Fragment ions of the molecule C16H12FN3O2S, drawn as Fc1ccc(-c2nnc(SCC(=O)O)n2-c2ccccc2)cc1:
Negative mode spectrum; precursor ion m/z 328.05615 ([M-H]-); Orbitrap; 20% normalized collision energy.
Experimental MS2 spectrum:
284.06551 [119] C15H11FN3S-, 270.04979 [72] C14H9FN3S-, 193.01060 [1000], 165.00457 [25], 117.04520 [156], 109.01112 [92]
